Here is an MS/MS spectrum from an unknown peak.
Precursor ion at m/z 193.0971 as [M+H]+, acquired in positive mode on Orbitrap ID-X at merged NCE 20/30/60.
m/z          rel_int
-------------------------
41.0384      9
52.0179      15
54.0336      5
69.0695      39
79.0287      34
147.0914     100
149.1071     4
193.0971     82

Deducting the [M+H]+ adduct from the precursor gives 193.0971 - 1.0073 = 192.0898 Da.
Formula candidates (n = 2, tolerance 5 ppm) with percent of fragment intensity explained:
C10H12N2O2 -0.3 ppm, 100%
C5H13ClN6 +4.2 ppm, 25%
For C10H12N2O2, m/z 147.0914 corresponds to C9H11N2+; C5H13ClN6 offers no such fragment.
Fragment-based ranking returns C10H12N2O2; error = -0.3 ppm, RDBE = 6.
How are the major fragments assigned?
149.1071 C9H13N2+, loss of carbon dioxide (CO2)
147.0914 C9H11N2+, loss of formic acid (or H2O + CO) (CH2O2)
79.0287 C4H3N2+, loss of C6H10O2
69.0695 C5H9+, loss of C5H4N2O2
41.0384 C3H5+, loss of C7H8N2O2
Explained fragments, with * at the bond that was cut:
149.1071 *c1ccnc(C2CCCC2)n1
147.0914 *c1ccnc(C2CCCC2)n1
79.0287 *c1ccnc(*)n1
69.0695 *C1CCCC1
Compound: O=C(O)c1ccnc(C2CCCC2)n1; Formula: C10H12N2O2
